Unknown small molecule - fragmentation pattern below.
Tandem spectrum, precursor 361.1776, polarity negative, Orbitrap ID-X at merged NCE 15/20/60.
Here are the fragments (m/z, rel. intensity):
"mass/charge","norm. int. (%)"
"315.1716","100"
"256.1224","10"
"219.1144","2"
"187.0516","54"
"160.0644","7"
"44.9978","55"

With [M+HCOO]- as the ion type, we get M = 361.1776 - 44.9982 = 316.1794.
The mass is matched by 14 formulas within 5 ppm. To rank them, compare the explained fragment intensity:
C18H24N2O3 +2.2 ppm, 76%
C8H22F2N8O3 +3.5 ppm, 73%
C15H28ClF3O +4.2 ppm, 72%
Fragment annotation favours C18H24N2O3, with a +2.2 ppm error and RDBE of 8.
Formulas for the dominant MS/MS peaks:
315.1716 C18H23N2O3-, loss of formic acid from the adduct (CH2O2)
256.1224 C15H16N2O2-, loss of C4H9O3
187.0516 C10H7N2O2-, loss of C9H18O3
160.0644 C9H8N2O-, loss of C10H17O4
Cleavage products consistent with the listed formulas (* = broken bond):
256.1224 *N1C(=O)CCc2cc(NC(=O)C3CCCC3)ccc21
187.0516 *C(=O)Nc1ccc2c(c1)CCC(=O)N2*
160.0644 *Nc1ccc2c(c1)CCC(=O)N2*
This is N-[1-(2-METHOXYETHYL)-2-OXO-1,2,3,4-TETRAHYDROQUINOLIN-6-YL]CYCLOPENTANECARBOXAMIDE (C18H24N2O3): N(C(=O)C1CCCC1)c1ccc2c(c1)CCC(=O)N2CCOC
